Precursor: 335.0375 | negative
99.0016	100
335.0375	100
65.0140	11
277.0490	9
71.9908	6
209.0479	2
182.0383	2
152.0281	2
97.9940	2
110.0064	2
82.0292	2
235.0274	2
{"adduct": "[M-H]-", "formula": "C14H13ClN4O2S", "rdbe": "10", "smiles": "O=C(CN1CCN(c2cccc(Cl)c2)C1=O)Nc1nccs1", "instrument": "Orbitrap ID-X", "collision_energy": "stepped or merged NCE 20/45/60"}
